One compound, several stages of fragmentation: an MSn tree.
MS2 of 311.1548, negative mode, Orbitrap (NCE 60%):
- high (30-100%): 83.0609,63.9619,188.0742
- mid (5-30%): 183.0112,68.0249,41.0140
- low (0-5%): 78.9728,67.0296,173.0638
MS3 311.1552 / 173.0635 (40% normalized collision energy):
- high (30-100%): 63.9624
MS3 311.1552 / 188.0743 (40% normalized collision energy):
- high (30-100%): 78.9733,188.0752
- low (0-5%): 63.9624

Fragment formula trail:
C14H23N4O2S-, minus C6H10N4 gives C8H13O2S-
C14H23N4O2S-, minus C6H9N3 gives C8H14NO2S-
Which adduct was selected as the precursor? [M-H]-. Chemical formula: C14H24N4O2S. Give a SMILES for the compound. CC(C)n1ncnc1CNS(=O)(=O)CC12CCC(CC1)C2.
